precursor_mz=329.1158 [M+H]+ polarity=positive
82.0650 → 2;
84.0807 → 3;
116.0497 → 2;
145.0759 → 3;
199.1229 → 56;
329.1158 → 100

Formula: C17H17ClN4O
Smiles: N#Cc1cccc(CN2CCC(Oc3ncc(Cl)cn3)CC2)c1
Instrument: Orbitrap ID-X
Collision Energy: NCE 20
